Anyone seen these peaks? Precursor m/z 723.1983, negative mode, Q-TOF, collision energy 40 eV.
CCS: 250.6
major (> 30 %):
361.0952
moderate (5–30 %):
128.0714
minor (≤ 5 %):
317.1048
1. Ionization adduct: [2M-H]-
2. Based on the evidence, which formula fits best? C18H19ClN2O4
3. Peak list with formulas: 361.0952 C18H18ClN2O4-; 128.0714 C6H10NO2-
4. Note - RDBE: 10
5. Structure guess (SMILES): CC1(C(=O)O)CCN(C(=O)CCc2ncc(-c3ccc(Cl)cc3)o2)C1
6. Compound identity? 1-{3-[5-(4-chlorophenyl)-1,3-oxazol-2-yl]propanoyl}-3-methylpyrrolidine-3-carboxylic acid
